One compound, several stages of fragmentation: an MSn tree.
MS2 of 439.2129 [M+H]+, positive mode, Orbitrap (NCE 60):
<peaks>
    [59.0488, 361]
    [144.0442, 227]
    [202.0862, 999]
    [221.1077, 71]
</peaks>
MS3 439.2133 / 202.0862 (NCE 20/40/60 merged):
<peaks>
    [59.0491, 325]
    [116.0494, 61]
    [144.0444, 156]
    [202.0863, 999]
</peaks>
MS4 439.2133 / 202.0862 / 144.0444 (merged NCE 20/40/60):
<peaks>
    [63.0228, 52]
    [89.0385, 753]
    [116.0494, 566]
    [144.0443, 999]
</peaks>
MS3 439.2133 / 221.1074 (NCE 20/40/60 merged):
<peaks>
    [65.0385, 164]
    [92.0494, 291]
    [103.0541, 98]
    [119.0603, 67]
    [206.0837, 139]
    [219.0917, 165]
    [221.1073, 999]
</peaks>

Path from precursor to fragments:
C27H27N4O2+, minus C15H15N3 gives C12H12NO2+, minus C3H6O gives C9H6NO+
C27H27N4O2+, minus C12H14N2O2 gives C15H13N2+
{"formula": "C27H26N4O2", "smiles": "COCCn1cc(C(=O)NC(Cc2ccccc2)c2nc3ccccc3[nH]2)c2ccccc21"}
